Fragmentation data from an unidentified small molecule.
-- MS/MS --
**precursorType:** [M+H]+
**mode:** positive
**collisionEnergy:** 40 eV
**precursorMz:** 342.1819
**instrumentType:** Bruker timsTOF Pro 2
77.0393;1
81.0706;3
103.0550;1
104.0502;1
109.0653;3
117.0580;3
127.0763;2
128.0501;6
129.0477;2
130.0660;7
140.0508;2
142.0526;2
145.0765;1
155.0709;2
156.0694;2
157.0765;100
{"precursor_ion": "C19H24N3O3+", "formula": "C19H23N3O3", "rdbe": "10", "smiles": "CN(Cc1cnn(-c2ccccc2)c1)C(=O)C1CCCC(C(=O)O)C1"}
